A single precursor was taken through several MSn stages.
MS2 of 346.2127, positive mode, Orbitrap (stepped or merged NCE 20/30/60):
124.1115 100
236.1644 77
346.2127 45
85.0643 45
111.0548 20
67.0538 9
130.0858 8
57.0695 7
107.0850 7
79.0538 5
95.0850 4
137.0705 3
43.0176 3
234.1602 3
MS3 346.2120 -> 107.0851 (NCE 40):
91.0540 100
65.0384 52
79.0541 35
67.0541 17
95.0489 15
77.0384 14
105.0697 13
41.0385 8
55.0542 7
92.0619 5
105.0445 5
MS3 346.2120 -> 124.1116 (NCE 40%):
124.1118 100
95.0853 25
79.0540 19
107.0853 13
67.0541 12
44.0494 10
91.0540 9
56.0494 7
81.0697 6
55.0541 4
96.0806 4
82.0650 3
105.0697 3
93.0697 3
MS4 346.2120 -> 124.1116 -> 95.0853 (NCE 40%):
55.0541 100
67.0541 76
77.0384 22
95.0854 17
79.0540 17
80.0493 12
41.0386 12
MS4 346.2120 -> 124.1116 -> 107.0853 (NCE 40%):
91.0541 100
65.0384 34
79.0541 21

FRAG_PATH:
C19H28N3O3+ -(C11H17N3O3)-> C8H11+
C19H28N3O3+ -(C11H14N2O3)-> C8H14N+ -(CH3N)-> C7H11+
C19H28N3O3+ -(C11H14N2O3)-> C8H14N+ -(H3N)-> C8H11+
Precursor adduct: [M+H]+. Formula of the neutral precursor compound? C19H27N3O3. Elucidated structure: Cc1cnc(OCC23CCCC2CN(C(=O)C2CCCCO2)C3)nc1.
